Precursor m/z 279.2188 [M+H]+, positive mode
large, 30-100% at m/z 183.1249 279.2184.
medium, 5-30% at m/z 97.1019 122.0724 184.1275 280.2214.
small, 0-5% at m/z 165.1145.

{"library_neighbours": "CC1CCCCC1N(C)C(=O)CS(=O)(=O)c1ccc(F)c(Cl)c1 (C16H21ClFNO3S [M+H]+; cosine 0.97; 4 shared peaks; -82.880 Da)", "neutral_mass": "278.2107", "formula": "C15H26N4O", "fragments": "183.1249 C8H15N4O+; 165.1145 C8H13N4+; 122.0724 C6H8N3+; 97.1019 C7H13+", "smiles": "CC1CCCCC1OCCNC1CCc2ncnn2C1", "instrument": "Bruker timsTOF Pro 2", "collision_energy": "20 eV", "ccs": "172.6"}
